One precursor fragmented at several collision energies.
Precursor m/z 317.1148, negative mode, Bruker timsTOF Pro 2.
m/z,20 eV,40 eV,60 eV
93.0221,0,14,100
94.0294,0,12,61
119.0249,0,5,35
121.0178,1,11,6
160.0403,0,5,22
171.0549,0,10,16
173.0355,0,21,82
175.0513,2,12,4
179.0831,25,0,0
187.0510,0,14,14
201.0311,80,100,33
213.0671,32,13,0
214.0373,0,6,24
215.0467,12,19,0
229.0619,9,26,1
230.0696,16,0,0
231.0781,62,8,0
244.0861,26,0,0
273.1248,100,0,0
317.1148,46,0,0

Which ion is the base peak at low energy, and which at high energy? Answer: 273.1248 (C15H17N2O3-) and 93.0221 (C5H3NO-), respectively.
Adduct: [M-H]-
What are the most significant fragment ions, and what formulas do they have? 273.1248 C15H17N2O3-, 244.0861 C13H12N2O3-, 231.0781 C12H11N2O3-, 230.0696 C12H10N2O3-, 229.0619 C12H9N2O3-, 215.0467 C11H7N2O3-, 213.0671 C12H9N2O2-, 179.0831 C9H11N2O2-
Which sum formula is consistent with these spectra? C16H18N2O5
Give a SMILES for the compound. n1cc(C(=O)NCc2cc(C(=O)O)c(C)o2)ccc1OC(C)C
